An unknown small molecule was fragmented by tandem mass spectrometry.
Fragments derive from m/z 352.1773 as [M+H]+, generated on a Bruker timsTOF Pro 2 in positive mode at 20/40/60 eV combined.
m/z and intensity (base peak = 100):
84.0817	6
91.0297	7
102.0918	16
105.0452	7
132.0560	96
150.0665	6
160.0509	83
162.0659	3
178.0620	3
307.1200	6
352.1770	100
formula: C19H21N5O2
groups: amide, tertiary amine, benzene ring, pyridine, imidazole
smiles: c12nccc(C(=O)N3CC(CN(C)C)Oc4ccccc43)c1ncn2C
name: dimethyl[(4-{3-methyl-3H-imidazo[4,5-b]pyridine-7-carbonyl}-3,4-dihydro-2H-1,4-benzoxazin-2-yl)methyl]amine
